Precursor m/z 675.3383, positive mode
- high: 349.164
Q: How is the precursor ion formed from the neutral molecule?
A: [2M+Na]+
Q: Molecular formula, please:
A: C18H22N4O2
Q: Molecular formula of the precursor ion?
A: C36H44N8NaO4+
Q: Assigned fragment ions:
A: 349.164 C18H22N4NaO2+
Q: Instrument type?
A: Bruker timsTOF Pro 2
Q: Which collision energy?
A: 40 eV
Q: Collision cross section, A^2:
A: 273.6
